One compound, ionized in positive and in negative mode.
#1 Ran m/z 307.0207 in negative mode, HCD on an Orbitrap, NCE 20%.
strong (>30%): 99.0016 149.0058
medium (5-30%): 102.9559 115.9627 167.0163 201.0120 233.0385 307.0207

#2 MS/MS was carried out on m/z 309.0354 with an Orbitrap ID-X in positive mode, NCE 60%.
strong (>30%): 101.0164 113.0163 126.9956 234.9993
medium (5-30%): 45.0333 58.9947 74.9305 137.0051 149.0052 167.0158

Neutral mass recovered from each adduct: 308.0280 from 307.0207 as [M-H]-, 308.0281 from 309.0354 as [M+H]+.
1. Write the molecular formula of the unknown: C13H12N2O3S2
2. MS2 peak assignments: from the [M-H]- precursor, 167.0163 C8H7O2S-, 149.0058 C8H5OS-, 99.0016 C3H3N2S-
3. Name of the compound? methyl 2-{[2-oxo-2-(1,3-thiazol-2-ylamino)ethyl]sulfanyl}benzoate
4. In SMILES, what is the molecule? c1cnc(NC(=O)CSc2ccccc2C(=O)OC)s1
